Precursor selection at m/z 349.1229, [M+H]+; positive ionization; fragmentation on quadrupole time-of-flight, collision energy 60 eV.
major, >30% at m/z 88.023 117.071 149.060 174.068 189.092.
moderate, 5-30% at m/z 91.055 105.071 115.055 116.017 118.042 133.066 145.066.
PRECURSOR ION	C17H21N2O4S+
FRAGMENTS	189.092 C12H13O2+, 174.068 C11H10O2+, 149.060 C9H9O2+, 118.042 C8H6O+, 117.071 C9H9+, 116.017 C4H6NOS+, 115.055 C9H7+, 88.023 C3H6NS+
DIAGNOSTIC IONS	91.055 = benzyl/tropylium
FORMULA	C17H20N2O4S
GROUPS	amide, lactam, thioether, benzene ring, pyrrolidine
SMILES	O=C1CSCN1CC(=O)N1CCCC1c1ccc2c(c1)OCCO2
